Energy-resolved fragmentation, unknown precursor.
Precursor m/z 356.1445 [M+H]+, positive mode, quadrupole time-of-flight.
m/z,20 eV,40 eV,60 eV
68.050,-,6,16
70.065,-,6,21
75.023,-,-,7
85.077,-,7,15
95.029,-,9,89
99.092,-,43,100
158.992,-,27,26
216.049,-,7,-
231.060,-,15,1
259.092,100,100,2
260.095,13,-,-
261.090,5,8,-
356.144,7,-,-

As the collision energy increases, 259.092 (C11H16FN2O2S+) gives way to 99.092 (C5H11N2+) as the dominant ion.
fragments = 259.092 C11H16FN2O2S+, 231.060 C9H12FN2O2S+, 158.992 C6H4FO2S+, 99.092 C5H11N2+, 95.029 C6H4F+, 85.077 C4H9N2+, 70.065 C4H8N+, 68.050 C4H6N+
formula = C16H22FN3O3S
smiles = O=C(NC1CCC1)N1CCCN(S(=O)(=O)c2ccc(F)cc2)CC1
name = N-cyclobutyl-4-(4-fluorobenzenesulfonyl)-1,4-diazepane-1-carboxamide
